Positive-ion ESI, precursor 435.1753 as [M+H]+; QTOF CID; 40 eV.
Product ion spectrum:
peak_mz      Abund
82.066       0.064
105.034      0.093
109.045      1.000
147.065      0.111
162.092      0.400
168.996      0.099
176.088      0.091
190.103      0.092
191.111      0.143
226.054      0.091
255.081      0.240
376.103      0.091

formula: C22H27FN2O4S
precursor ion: C22H28FN2O4S+
fragments: 376.103 C19H19FNO4S+; 190.103 C12H13FN+; 176.088 C11H11FN+; 168.996 C7H5O3S+; 109.045 C7H6F+; 82.066 C5H8N+
smiles: CCN(C)C(=O)c1cccc(S(=O)(=O)N2CCC(CO)(Cc3ccc(F)cc3)C2)c1
